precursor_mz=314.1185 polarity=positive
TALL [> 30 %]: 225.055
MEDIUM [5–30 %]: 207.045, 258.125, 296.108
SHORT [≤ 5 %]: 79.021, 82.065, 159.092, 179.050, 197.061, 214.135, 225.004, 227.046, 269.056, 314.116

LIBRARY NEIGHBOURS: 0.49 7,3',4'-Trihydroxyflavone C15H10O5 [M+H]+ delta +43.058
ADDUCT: [M+H]+
FORMULA: C21H15NO2
PRECURSOR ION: C21H16NO2+
SMILES: Cc1cccc(NC(=O)c2cccc3c2C(=O)c2ccccc2-3)c1
NAME: N-(3-methylphenyl)-9-oxo-9H-fluorene-1-carboxamide
INSTRUMENT: Orbitrap ID-X
COLLISION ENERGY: 30% (normalized)
